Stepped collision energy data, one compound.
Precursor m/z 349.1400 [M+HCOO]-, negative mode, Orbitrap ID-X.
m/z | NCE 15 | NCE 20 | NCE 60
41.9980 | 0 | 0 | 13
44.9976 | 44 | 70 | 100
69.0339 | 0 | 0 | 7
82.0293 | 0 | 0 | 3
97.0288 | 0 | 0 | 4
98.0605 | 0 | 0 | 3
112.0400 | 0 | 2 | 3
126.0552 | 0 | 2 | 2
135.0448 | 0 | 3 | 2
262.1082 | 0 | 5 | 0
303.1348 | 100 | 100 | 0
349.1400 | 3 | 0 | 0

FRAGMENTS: 303.1348 C16H19N2O4-, 41.9980 CNO-
FORMULA: C16H20N2O4
SMILES: Cc1noc(C)c1CC(=O)NCC1(O)CCCc2occc21
